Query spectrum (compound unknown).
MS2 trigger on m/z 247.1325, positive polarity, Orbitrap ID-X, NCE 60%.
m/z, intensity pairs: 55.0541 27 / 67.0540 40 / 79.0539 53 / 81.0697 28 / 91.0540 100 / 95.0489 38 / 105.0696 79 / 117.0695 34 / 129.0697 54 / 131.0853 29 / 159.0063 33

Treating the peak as [M+H-H2O]+ leaves a neutral of 247.1325 + 17.0033 = 264.1358 Da.
Even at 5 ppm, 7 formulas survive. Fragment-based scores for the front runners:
C13H22F2OS -0.6 ppm, 64%
C15H20O4 -1.4 ppm, 94%
C9H21N4O3P +2.5 ppm, 93%
C8H20N6O2S -4.0 ppm, 71%
C8H17FN6O3 +4.4 ppm, 94%
Result: C15H20O4 (-1.4 ppm, RDBE 6). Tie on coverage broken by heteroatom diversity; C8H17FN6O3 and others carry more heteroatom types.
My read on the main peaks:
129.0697 C10H9+, loss of C5H10O3
117.0695 C9H9+, loss of C6H10O3
105.0696 C8H9+, loss of C7H10O3
95.0489 C6H7O+, loss of C9H12O2
91.0540 C7H7+, loss of C8H12O3
79.0539 C6H7+, loss of C9H12O3
67.0540 C5H7+, loss of C10H12O3
Candidate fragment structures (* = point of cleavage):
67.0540 *CC=C(C)C*
Result: (4R)-3-methylidene-4-[(E)-3-methyl-4-(4-methyl-5-oxooxolan-2-yl)but-2-enyl]oxolan-2-one | C15H20O4 | C=C1C(=O)OCC1CC=C(C)CC1CC(C)C(=O)O1
Biosynthetic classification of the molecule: Terpenoids; Sesquiterpenoids
